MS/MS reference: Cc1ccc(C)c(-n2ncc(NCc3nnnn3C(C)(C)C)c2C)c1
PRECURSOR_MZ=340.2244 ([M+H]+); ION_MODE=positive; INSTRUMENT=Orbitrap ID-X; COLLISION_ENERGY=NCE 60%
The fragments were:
- HIGH (over 30%): 56.0492	131.0726	132.0803	146.0962	157.0754	214.1335 [C13H16N3+]
